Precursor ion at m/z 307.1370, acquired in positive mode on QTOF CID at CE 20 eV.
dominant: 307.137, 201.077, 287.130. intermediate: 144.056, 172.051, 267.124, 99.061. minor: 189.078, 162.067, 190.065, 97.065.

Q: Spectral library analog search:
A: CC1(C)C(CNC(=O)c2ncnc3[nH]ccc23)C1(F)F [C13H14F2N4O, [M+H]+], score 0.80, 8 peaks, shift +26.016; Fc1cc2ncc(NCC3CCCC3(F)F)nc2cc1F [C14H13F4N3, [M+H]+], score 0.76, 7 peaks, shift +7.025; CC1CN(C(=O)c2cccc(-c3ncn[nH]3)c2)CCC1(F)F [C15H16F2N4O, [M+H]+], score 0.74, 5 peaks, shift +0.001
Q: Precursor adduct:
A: [M+H]+
Q: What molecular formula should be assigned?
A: C15H16F2N4O
Q: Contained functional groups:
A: amide, pyridine, piperidine, pyrazole
Q: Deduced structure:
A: CC1CN(C(=O)c2cccc(-n3cccn3)n2)CCC1(F)F
Q: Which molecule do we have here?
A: 2-(4,4-difluoro-3-methylpiperidine-1-carbonyl)-6-(1H-pyrazol-1-yl)pyridine
